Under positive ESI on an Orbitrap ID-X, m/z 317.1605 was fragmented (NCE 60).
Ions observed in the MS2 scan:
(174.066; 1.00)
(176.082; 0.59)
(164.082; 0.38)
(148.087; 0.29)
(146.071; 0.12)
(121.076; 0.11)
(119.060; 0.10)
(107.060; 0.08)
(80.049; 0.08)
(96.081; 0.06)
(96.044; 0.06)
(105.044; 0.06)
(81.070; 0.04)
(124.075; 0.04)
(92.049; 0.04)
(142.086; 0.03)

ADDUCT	[M+H]+
NEUTRAL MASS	316.1535
PRECURSOR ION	C16H21N4O3+
FRAGMENTS	176.082 C9H10N3O+, 174.066 C9H8N3O+, 148.087 C8H10N3+, 146.071 C8H8N3+, 96.081 C6H10N+, 96.044 C5H6NO+, 81.070 C6H9+, 80.049 C5H6N+
FORMULA	C16H20N4O3
RDBE	9
GROUPS	carboxylic acid; amide; pyridine; piperidine; pyrazole
SMILES	C1CC(CC(=O)O)CN(C(=O)c2cnc3c(c2)c(C)nn3C)C1
